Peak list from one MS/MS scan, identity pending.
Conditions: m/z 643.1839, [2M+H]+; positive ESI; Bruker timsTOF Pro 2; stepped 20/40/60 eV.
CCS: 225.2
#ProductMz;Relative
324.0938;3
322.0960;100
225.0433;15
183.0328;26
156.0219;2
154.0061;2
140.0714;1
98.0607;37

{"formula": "C15H16ClN3O3", "smiles": "Clc1cccc(-c2noc(CC3CCCC(=O)N3)n2)c1OC"}
